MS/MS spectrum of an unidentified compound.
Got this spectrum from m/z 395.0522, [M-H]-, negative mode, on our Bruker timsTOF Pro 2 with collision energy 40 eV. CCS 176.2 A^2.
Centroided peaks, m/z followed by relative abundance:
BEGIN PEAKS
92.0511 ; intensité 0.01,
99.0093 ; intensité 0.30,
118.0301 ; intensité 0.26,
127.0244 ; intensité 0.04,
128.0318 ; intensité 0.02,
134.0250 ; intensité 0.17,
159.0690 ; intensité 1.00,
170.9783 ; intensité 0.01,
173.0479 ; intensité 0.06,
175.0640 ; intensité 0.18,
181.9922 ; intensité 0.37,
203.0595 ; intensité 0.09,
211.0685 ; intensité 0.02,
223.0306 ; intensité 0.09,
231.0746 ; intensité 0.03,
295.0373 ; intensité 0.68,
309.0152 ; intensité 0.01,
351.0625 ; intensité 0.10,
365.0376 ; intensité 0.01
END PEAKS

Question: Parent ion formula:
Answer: C17H13F2N2O5S-
Question: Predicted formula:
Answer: C17H14F2N2O5S
Question: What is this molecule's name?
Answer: 1-{4-[(2,6-difluorophenyl)sulfamoyl]phenyl}-5-oxopyrrolidine-3-carboxylic acid
Question: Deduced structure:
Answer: c1(S(=O)(=O)Nc2c(F)cccc2F)ccc(N2CC(C(=O)O)CC2=O)cc1
